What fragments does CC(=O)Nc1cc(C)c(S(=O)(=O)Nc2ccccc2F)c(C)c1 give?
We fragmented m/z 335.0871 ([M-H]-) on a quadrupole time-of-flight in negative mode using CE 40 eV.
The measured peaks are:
peak_mz        Abundance %
89.027         26
109.033        91
161.084        46
176.071        12
180.049        16
207.093        14
208.043        100
335.086        28
Ion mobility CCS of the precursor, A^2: 174.2
